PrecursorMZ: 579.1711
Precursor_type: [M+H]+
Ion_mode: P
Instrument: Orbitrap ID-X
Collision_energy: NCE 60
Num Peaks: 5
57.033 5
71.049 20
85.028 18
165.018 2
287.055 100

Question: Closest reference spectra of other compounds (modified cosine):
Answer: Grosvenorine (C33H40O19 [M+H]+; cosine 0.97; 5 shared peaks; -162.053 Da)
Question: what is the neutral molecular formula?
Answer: C27H30O14
Question: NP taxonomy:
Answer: Shikimates and Phenylpropanoids / Flavonoids / Flavonols
Question: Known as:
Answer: Kaempferitrin
Question: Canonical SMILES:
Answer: CC1OC(Oc2cc(O)c3c(=O)c(OC4OC(C)C(O)C(O)C4O)c(-c4ccc(O)cc4)oc3c2)C(O)C(O)C1O
Question: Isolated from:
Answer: Arabidopsis thaliana, Chenopodiastrum murale and 35 more
